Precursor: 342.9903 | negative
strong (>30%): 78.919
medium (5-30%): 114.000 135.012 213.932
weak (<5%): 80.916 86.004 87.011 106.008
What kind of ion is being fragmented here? [M-H]-
Predicted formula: C13H11BrF2N2O2
Exercise: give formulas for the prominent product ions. 135.012 C7H2FNO-; 78.919 Br-
Are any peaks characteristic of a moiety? 78.919 = bromide
What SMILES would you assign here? Cc1noc(C)c1CC(=O)Nc1cc(Br)c(F)cc1F
Which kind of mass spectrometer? Bruker timsTOF Pro 2
Which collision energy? 60 eV
CCS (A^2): 166.2
